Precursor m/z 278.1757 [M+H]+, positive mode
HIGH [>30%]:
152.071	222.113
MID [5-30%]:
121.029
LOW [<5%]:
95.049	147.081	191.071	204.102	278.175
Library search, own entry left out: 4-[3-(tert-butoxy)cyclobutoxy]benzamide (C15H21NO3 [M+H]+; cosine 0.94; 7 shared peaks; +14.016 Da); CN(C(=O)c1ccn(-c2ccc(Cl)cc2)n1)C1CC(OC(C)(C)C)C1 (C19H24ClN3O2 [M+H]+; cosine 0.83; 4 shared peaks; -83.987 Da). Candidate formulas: C9H23N7OS (-0.2 ppm), C13H24FNO4 (-1.9 ppm), C16H23NO3 (+2.3 ppm), C11H24ClN5O (+5.4 ppm); 9 CHNOPSFCl formulas within 10 ppm. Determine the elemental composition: C16H23NO3. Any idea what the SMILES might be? CNC(=O)c1ccc(OC2CC(OC(C)(C)C)C2)cc1. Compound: 4-[3-(tert-butoxy)cyclobutoxy]-N-methylbenzamide. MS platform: Bruker timsTOF Pro 2. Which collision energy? 20 eV. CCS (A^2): 179.1.
